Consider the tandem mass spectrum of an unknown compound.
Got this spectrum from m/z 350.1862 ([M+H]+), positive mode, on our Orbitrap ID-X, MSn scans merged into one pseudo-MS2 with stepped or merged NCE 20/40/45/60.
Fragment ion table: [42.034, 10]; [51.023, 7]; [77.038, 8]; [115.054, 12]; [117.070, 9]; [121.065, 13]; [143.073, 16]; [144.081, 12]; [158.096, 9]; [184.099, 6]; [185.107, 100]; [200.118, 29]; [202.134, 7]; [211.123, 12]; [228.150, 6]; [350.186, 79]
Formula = C21H23N3O2
Smiles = c1(-c2ccc(CCNC(=O)C(C)Oc3ccccc3)cc2)cnn(C)c1
